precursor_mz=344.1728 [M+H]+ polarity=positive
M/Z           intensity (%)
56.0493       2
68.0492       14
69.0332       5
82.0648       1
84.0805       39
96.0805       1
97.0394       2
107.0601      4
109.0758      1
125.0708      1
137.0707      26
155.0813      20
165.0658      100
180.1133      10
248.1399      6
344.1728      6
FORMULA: C17H21N5O3
PRECURSOR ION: C17H22N5O3+
SMILES: Cc1ncn(CC(=O)N2CCCC(Oc3ncccn3)C2)c(=O)c1C
INSTRUMENT: Orbitrap ID-X
COLLISION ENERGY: NCE 20/30/60 merged
